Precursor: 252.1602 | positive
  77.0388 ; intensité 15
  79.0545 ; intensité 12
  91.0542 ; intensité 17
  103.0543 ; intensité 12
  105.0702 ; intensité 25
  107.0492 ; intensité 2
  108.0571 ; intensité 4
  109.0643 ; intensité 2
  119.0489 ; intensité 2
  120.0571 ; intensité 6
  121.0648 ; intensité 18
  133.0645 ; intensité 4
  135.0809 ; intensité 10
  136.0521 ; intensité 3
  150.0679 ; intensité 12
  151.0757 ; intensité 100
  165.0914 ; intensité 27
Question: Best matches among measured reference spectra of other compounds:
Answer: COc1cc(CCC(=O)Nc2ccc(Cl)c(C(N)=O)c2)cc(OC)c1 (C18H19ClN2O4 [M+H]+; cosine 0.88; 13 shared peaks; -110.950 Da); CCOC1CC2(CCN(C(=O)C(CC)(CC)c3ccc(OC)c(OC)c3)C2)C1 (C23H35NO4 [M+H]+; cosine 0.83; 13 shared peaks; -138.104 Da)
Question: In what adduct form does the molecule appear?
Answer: [M+H]+
Question: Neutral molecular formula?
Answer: C14H21NO3
Question: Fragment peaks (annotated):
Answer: 165.0914 C10H13O2+, 151.0757 C9H11O2+, 121.0648 C8H9O+, 105.0702 C8H9+, 91.0542 C7H7+
Question: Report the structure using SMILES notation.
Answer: COc1cc(CCC(=O)NC(C)C)cc(OC)c1
Question: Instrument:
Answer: Bruker timsTOF Pro 2
Question: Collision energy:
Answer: 40 eV
Question: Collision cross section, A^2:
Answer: 161.8
